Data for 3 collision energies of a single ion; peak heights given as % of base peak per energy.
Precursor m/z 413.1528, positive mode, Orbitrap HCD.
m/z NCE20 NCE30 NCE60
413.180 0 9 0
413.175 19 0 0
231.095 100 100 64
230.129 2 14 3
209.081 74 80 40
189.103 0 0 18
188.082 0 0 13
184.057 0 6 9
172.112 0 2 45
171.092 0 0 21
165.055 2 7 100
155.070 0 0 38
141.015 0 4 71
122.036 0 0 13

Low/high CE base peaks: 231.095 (C13H15N2S+) / 165.055 (C9H9O3+).
{"adduct": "[M+H]+", "fragments": "231.095 C13H15N2S+, 209.081 C11H13O4+, 171.092 C11H11N2+, 165.055 C9H9O3+, 155.070 C8H11O3+, 122.036 C7H6O2+", "formula": "C22H24N2O4S", "smiles": "COc1cc(OC)cc(C(=O)OCCSc2nc(C)c3cc(C)c(C)cc3n2)c1"}
